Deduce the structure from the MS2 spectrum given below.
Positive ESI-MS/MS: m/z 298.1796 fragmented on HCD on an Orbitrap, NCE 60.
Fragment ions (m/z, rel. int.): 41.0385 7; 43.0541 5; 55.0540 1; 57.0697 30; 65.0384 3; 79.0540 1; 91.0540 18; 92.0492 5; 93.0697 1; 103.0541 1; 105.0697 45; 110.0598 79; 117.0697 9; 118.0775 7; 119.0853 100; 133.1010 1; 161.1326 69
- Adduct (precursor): [M+H]+
- Exact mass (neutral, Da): 297.1729
- Formula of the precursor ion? C19H24NO2+
- Annotate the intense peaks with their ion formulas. 161.1326 C12H17+; 119.0853 C9H11+; 110.0598 C6H8NO+
- Molecular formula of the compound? C19H23NO2
- Name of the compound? ibuprofen piconol
- What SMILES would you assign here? CC(C)Cc1ccc(C(C)C(=O)OCc2ccccn2)cc1
